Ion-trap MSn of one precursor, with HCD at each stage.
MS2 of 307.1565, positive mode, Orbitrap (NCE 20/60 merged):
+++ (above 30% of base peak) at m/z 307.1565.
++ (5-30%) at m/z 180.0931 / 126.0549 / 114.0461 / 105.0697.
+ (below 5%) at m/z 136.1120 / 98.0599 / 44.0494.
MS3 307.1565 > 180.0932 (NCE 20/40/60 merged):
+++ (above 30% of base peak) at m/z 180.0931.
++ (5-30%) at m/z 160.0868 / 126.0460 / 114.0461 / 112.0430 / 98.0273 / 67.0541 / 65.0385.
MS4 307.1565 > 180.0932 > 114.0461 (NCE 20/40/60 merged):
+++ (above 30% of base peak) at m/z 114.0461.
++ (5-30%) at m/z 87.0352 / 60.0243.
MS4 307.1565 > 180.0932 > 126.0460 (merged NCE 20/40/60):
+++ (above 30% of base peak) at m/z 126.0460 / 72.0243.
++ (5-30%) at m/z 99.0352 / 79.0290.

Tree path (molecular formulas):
C15H20FN4O2+ -(C6H9NO2)-> C9H11FN3+ -(C5H6)-> C4H5FN3+
C15H20FN4O2+ -(C6H9NO2)-> C9H11FN3+ -(C4H6)-> C5H5FN3+
ADDUCT: [M+H]+
FORMULA: C15H19FN4O2
SMILES: CN1CC2(CC3CCC(C2)N3c2ncncc2F)OCC1=O
NAME: 8-(5-fluoropyrimidin-4-yl)-4'-methyl-8-azaspiro[bicyclo[3.2.1]octane-3,2'-morpholin]-5'-one
